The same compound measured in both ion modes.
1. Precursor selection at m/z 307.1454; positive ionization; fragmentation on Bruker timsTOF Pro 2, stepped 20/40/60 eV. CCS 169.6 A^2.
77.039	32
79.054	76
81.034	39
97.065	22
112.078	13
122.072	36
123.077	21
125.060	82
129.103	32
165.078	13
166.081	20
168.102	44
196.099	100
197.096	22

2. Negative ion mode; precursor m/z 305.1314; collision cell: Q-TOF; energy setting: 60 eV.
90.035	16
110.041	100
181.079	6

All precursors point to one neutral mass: 306.1381 from 307.1454 as [M+H]+, 306.1387 from 305.1314 as [M-H]-.
formula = C16H19FN2O3
fragments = from the [M-H]- precursor, 181.079 C9H10FN2O-, 110.041 C6H5FN-, 90.035 C6H4N-
smiles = CN(CC(=O)Nc1cccc(F)c1)C(=O)C1CC2CCC1O2
name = N-(3-fluorophenyl)-2-(N-methyl-1-{7-oxabicyclo[2.2.1]heptan-2-yl}formamido)acetamide
